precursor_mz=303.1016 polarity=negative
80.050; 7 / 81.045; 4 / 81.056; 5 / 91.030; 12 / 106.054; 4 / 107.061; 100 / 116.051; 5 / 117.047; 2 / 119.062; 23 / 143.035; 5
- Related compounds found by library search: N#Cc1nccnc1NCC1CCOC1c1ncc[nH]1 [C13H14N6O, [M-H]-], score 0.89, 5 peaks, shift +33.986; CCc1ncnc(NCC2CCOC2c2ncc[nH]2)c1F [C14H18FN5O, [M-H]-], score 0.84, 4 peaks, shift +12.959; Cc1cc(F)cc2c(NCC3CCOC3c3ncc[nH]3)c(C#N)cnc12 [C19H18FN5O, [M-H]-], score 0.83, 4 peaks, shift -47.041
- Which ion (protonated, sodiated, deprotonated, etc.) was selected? [M-H]-
- Neutral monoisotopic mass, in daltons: 304.1091
- Neutral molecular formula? C15H17ClN4O
- What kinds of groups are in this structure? amide; aniline nitrogen; benzene ring; pyrrolidine; pyrazole; aryl chloride
- Structure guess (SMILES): CNc1ccc(Cl)c(C(=O)N2CCCC2c2ccn[nH]2)c1
- Instrument: Bruker timsTOF Pro 2
- CE: 60 eV
- CCS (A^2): 165.0
